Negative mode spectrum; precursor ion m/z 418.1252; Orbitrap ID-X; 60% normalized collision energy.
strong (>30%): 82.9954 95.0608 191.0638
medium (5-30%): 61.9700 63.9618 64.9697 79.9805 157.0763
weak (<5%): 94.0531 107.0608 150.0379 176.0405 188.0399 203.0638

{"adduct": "[M-H]-", "neutral_mass": "419.1337", "precursor_ion": "C20H24N3O3S2-", "fragments": "191.0638 C10H11N2S-; 95.0608 C5H7N2-; 82.9954 C4H3S-", "formula": "C20H25N3O3S2", "rdbe": "10", "groups": "methoxy, sulfonamide, benzene ring, thiophene, pyrazole", "smiles": "COc1ccc(CCS(=O)(=O)NCC(c2ccsc2)n2nc(C)cc2C)cc1"}
